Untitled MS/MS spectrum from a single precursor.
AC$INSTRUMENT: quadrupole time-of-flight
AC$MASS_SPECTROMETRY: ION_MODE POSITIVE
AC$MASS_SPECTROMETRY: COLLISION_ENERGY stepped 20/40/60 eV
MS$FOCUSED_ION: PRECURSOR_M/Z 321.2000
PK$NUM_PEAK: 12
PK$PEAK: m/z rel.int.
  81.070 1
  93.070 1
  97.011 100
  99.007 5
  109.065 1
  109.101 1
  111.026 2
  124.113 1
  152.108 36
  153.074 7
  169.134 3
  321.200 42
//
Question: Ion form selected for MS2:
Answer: [M+H]+
Question: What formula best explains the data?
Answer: C18H28N2OS
Question: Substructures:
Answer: amide; secondary amine; piperidine; pyrrolidine; thiophene
Question: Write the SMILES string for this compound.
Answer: CC(C)CC(NC(=O)CC1CC2CCC(C1)N2)c1cccs1
Question: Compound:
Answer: 2-{8-azabicyclo[3.2.1]octan-3-yl}-N-[3-methyl-1-(thiophen-2-yl)butyl]acetamide
